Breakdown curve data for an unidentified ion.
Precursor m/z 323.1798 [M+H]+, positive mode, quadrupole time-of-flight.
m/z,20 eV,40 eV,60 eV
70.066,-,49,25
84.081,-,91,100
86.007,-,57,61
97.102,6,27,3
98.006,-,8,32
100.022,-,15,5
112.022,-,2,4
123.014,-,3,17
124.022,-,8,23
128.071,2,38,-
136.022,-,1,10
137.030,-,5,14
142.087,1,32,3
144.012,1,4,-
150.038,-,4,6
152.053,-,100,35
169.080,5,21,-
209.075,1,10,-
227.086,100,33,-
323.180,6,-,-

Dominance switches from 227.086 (C10H15N2O2S+) to 84.081 (C5H10N+) across the collision energy range.
Fragmentation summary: 227.086 C10H15N2O2S+; 169.080 C8H13N2S+; 152.053 C8H10NS+; 142.087 C7H12NO2+; 137.030 C7H7NS+; 136.022 C7H6NS+; 128.071 C6H10NO2+; 124.022 C6H6NS+. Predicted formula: C17H26N2O2S. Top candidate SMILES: CC1CCCCC1OCC(=O)N1CCCCC1c1nccs1.
